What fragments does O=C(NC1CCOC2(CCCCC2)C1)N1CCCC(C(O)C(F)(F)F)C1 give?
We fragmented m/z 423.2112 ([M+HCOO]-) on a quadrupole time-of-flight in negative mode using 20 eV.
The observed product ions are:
# low abundance
211.1453 [C11H19N2O2-]
# less abundant
182.0802 [C7H11F3NO-],423.2122
# abundant
307.2038,377.2066 [C18H28F3N2O3-]
